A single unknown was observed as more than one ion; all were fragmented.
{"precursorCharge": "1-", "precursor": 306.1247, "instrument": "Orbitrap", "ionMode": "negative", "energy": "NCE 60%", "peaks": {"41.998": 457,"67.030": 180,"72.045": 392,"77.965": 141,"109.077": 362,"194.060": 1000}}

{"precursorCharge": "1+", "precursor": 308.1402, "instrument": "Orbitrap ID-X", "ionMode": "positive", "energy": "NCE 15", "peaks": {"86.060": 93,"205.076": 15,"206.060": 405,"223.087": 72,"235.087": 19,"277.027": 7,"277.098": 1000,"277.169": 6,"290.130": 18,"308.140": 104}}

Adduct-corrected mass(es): 307.1320 from 306.1247 as [M-H]-; 307.1329 from 308.1402 as [M+H]+.
1. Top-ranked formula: C18H17N3O2
2. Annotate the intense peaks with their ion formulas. from the [M-H]- precursor, 194.060 C13H8NO-; 72.045 C3H6NO-; 67.030 C3H3N2-; 41.998 CNO-
3. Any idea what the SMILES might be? CNC(=O)CCNC(=O)c1ccccc1-c1ccccc1C#N
